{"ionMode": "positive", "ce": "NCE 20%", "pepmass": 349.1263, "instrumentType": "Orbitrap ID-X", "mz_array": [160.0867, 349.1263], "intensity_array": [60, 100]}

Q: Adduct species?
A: [M+H]+
Q: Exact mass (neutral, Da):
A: 348.1198
Q: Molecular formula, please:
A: C17H15F3N4O
Q: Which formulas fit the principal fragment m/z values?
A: 160.0867 C9H10N3+
Q: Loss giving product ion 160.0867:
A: C8H6F3NO
Q: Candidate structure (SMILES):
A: c1cc(C(=O)NCCc2nc3cccnc3n2C)ccc1C(F)(F)F
Q: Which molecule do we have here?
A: N-(2-{3-METHYL-3H-IMIDAZO[4,5-B]PYRIDIN-2-YL}ETHYL)-4-(TRIFLUOROMETHYL)BENZAMIDE
